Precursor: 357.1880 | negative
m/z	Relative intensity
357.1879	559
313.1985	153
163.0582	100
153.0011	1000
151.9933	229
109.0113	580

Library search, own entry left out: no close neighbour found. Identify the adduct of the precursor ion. [M-H]-. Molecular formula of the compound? C22H30O2S. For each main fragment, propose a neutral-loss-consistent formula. 313.1985 C21H29S-; 163.0582 C10H11S-; 153.0011 C7H5O2S-; 151.9933 C7H4O2S-; 109.0113 C6H5S-. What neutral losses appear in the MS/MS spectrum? CO2 (carbon dioxide) to 313.1985. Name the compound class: Sesquiterpenoids. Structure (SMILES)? CC(C)=CCCC(C)=CCCC(C)=CCSc1ccccc1C(=O)O. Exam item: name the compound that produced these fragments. Salirasib. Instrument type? Orbitrap ID-X. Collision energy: 20% (normalized).
